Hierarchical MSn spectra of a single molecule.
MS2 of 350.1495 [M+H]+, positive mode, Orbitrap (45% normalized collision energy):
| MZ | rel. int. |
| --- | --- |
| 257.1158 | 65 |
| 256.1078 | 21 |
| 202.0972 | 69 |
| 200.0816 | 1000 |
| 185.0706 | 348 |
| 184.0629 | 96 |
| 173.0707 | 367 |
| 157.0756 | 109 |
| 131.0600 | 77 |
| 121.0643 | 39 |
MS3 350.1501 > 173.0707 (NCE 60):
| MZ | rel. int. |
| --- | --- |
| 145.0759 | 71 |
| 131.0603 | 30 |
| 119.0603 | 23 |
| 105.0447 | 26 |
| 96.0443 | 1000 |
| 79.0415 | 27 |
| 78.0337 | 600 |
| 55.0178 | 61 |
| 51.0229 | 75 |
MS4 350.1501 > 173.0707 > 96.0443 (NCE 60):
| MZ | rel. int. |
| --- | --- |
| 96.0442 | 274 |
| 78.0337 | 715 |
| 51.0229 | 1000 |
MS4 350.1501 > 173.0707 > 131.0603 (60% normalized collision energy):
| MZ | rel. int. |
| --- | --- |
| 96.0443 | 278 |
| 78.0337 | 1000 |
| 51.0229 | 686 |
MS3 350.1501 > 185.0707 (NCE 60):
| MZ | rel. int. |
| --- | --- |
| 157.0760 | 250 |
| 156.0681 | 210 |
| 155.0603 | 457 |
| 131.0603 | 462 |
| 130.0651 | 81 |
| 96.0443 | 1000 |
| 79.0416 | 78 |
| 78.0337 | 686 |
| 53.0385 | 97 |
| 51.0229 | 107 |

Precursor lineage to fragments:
C20H20N3O3+ -(C10H11NO2)-> C10H9N2O+ -(C5H3N)-> C5H6NO+
C20H20N3O3+ -(C10H11NO2)-> C10H9N2O+ -(C2H2O)-> C8H7N2+
C20H20N3O3+ -(C9H11NO2)-> C11H9N2O+
1. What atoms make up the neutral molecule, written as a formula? C20H19N3O3
2. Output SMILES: CC(Oc1ccccc1)C(=O)N1CCc2nc3ccccn3c(=O)c2C1
